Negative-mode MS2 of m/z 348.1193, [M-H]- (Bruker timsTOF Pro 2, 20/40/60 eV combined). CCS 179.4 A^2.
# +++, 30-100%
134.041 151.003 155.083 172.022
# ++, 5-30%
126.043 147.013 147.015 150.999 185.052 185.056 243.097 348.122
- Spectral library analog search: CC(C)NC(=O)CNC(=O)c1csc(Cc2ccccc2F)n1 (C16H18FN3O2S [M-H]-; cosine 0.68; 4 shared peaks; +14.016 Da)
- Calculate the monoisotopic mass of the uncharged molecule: 349.1260
- Molecular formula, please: C17H20FN3O2S
- Resolved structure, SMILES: CCNC(=O)CN(CC)C(=O)c1csc(Cc2ccccc2F)n1
- Which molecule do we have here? N-ethyl-2-(N-ethyl-1-{2-[(2-fluorophenyl)methyl]-1,3-thiazol-4-yl}formamido)acetamide
